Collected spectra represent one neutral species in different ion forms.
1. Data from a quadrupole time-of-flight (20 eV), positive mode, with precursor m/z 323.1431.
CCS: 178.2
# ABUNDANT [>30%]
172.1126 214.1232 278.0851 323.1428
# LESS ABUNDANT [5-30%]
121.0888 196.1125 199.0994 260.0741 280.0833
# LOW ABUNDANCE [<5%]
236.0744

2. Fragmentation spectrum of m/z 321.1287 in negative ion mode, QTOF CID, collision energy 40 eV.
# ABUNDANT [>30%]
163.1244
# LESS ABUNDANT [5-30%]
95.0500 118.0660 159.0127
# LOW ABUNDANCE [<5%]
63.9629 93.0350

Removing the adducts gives 322.1358 from 323.1431 as [M+H]+, 322.1360 from 321.1287 as [M-H]-.
Formula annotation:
C16H22N2O3S
Exercise: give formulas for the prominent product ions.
from the [M+H]+ precursor, 278.0851 C14H16NO3S+, 260.0741 C14H14NO2S+, 236.0744 C12H14NO2S+, 121.0888 C8H11N+
Proposed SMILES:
Cc1cc(S(=O)(=O)Nc2cc(CN(C)C)ccc2C)c(C)o1
